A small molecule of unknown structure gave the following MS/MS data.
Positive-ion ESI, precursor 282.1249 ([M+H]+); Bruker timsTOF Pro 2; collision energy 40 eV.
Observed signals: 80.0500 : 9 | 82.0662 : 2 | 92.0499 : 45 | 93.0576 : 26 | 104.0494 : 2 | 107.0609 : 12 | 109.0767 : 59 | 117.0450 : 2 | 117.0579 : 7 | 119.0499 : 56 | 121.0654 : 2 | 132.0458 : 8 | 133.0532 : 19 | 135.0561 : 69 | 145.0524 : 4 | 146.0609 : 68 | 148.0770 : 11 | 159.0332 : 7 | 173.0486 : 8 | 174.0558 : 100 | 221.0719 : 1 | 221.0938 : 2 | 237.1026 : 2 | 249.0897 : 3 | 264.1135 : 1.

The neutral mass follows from [M+H]+ as 282.1249 - 1.0073 = 281.1176 Da.
10 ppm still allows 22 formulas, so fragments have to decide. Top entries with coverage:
C13H16FN3O3 +0.2 ppm, 98%
C7H17FN7O2P +3.9 ppm, 86%
C16H15N3O2 +4.3 ppm, 99%
C11H16ClN7 +7.3 ppm, 95%
C13H19N3O2S -7.7 ppm, 98%
Result: C16H15N3O2 (+4.3 ppm, RDBE 11). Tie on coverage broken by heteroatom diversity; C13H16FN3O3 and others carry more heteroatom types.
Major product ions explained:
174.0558 C10H8NO2+, loss of C6H8N2
148.0770 C9H10NO+, loss of C7H6N2O
146.0609 C9H8NO+, loss of C7H8N2O
135.0561 C7H7N2O+, loss of C9H9NO
133.0532 C8H7NO+, loss of C8H9N2O
109.0767 C6H9N2+, loss of C10H7NO2
107.0609 C6H7N2+, loss of C10H9NO2
93.0576 C6H7N+, loss of C10H9N2O2
92.0499 C6H6N+, loss of C10H10N2O2
The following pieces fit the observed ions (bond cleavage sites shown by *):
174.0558 *C(=O)c1cc2ccc(OC)cc2[nH]1
148.0770 *c1cc2ccc(OC)cc2[nH]1
146.0609 *c1cc2ccc(OC)cc2[nH]1
135.0561 *C(=O)NCc1cccnc1
Our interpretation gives 6-methoxy-N-[(pyridin-3-yl)methyl]-1H-indole-2-carboxamide (C16H15N3O2): COc1ccc2cc(C(=O)NCc3cccnc3)[nH]c2c1
